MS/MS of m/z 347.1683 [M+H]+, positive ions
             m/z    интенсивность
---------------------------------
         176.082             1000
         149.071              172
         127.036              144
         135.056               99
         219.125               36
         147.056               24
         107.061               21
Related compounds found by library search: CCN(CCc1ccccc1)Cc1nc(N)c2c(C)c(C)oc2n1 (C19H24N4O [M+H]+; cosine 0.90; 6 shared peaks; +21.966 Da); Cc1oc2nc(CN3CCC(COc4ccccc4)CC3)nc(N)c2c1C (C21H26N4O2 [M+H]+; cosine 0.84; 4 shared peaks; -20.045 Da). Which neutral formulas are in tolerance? C18H20F2N4O (+1.5 ppm), C15H24F2N4OS (-8.3 ppm), C16H30Cl2F2O (-9.1 ppm); 59 CHNOPSFCl formulas within 10 ppm. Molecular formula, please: C18H20F2N4O. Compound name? 2-({[(2,6-difluorophenyl)methyl](ethyl)amino}methyl)-5,6-dimethylfuro[2,3-d]pyrimidin-4-amine. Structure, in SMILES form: CCN(Cc1nc(N)c2c(C)c(C)oc2n1)Cc1c(F)cccc1F. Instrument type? Bruker timsTOF Pro 2. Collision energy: 40 eV. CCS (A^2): 178.0.
